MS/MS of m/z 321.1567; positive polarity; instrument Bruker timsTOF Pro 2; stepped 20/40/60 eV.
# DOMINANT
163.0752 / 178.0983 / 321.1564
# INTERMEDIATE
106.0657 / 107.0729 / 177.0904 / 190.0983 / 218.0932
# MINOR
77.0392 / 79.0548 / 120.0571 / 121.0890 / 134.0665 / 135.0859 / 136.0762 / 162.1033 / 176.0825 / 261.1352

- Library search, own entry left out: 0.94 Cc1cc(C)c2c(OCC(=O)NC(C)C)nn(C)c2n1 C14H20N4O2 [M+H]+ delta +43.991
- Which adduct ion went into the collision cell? [M+H]+
- Neutral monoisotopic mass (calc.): 320.1485
- Candidate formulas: C15H20N4O4 (+3.0 ppm), C12H24ClF3N2O2 (+4.9 ppm), C17H27Cl2F (+6.4 ppm), C16H21FN4S (+7.3 ppm); 32 CHNOPSFCl formulas within 10 ppm
- Identify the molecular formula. C15H20N4O4
- Which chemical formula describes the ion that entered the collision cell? C15H21N4O4+
- Annotate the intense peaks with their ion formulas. 218.0932 C11H12N3O2+; 190.0983 C10H12N3O+; 178.0983 C9H12N3O+
- Top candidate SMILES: COC(=O)C(C)NC(=O)COc1nn(C)c2nc(C)cc(C)c12
